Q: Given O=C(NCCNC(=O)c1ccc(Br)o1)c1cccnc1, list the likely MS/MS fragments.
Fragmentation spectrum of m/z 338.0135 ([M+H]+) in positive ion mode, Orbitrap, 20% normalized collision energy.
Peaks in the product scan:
{"mzs": [106.0285,148.0866,149.0707,192.0765,214.9813,215.9654,320.0026,338.0128], "intensities": [0.397,0.107,0.507,0.070,0.751,0.556,0.055,1.000], "annotation": ["C6H4NO+","C8H10N3+","C8H9N2O+","C9H10N3O2+","C7H8BrN2O+","C7H7BrNO2+","C13H11BrN3O2+","C13H13BrN3O3+"]}
